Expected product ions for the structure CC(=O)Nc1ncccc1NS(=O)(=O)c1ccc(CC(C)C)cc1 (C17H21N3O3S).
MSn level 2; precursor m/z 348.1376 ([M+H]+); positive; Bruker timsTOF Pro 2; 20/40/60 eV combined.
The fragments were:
mz 82.054 intens 9; mz 91.055 intens 3; mz 109.065 intens 100; mz 134.072 intens 5; mz 136.052 intens 10
mz 151.075 intens 8; mz 306.128 intens 82; mz 348.139 intens 58
Collision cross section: 183.5
